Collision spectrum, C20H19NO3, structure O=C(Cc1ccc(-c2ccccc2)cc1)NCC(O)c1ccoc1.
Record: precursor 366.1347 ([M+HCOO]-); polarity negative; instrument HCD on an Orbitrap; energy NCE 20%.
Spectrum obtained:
44.9976, 100 / 152.0347, 14 / 320.1282, 14
